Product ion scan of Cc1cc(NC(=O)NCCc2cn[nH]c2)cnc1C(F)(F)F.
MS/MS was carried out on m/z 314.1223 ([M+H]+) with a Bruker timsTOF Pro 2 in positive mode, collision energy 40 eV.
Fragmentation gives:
strong [above 30% of base peak] | 157.0583,183.0371 [C8H5F2N2O+],203.0435 [C8H6F3N2O+]
medium [5-30%] | 95.0615,177.0641 [C7H8F3N2+]
weak [below 5%] | 112.0878 [C5H10N3+]
